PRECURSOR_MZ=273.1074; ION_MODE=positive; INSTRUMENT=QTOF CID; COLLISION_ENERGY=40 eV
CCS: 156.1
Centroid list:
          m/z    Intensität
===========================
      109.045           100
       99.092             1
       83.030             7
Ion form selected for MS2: [M+H]+
Monoisotopic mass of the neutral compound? 272.0995
Chemical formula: C12H17FN2O2S
What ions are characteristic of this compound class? 109.045 = fluorobenzyl
Which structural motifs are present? tertiary amine, sulfonamide, benzene ring, aryl fluoride
SMILES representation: CN(C)C1CN(S(=O)(=O)Cc2cccc(F)c2)C1
